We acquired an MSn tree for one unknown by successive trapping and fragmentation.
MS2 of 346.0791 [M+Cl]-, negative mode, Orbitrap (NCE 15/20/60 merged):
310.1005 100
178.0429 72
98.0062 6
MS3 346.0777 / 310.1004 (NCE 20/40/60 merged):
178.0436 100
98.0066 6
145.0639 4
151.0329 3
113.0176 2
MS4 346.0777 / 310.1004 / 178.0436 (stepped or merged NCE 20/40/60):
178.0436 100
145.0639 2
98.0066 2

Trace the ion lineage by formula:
C17H17ClN3OS-, minus ClH gives C17H16N3OS-, minus C9H8O gives C8H8N3S-
formula: C17H17N3OS
name: N-[2-METHYL-5-(1H-PYRAZOL-5-YL)THIOPHEN-3-YL]-3-PHENYLPROPANAMIDE
smiles: Cc1sc(-c2ccn[nH]2)cc1NC(=O)CCc1ccccc1
